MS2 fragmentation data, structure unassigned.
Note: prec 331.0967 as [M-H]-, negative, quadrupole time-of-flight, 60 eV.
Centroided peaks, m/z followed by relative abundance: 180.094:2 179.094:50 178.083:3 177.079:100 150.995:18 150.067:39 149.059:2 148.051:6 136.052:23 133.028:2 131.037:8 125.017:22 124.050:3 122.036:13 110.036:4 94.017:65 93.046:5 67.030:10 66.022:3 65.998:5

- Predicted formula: C16H17ClN4O2
- What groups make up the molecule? amide, benzene ring, piperazine, pyrazole, aryl chloride
- What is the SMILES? c1(Cl)ccccc1CC(=O)N1CCN(C(=O)c2cn[nH]c2)CC1
